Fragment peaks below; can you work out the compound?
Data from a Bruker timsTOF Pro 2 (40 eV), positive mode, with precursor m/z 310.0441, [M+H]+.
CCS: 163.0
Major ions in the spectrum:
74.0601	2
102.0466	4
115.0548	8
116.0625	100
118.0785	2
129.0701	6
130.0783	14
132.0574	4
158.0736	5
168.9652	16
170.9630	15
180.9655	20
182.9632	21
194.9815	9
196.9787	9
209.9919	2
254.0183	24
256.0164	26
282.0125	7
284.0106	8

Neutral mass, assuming [M+H]+: 310.0441 - 1.0073 = 309.0368 Da.
Elemental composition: C14H16BrNO2, +1.2 ppm, RDBE 7.
Consistent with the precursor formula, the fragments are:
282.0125 C12H13BrNO2+, loss of ethylene (C2H4)
254.0183 C11H13BrNO+, loss of C3H4O
194.9815 C9H8Br+, loss of C5H9NO2
180.9655 C8H6Br+, loss of C6H11NO2
168.9652 C7H6Br+, loss of C7H11NO2
130.0783 C10H10+, loss of C4H7BrNO2
129.0701 C10H9+, loss of C4H8BrNO2
Rough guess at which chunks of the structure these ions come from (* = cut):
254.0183 *N(*)C(=O)C1(c2ccc(Br)cc2)CCC1
130.0783 *c1ccc(C2(*)CCC2)cc1
129.0701 *c1ccc(C2(*)CCC2)cc1
Compound: O=C(N1CC(O)C1)C1(c2ccc(Br)cc2)CCC1; Formula: C14H16BrNO2
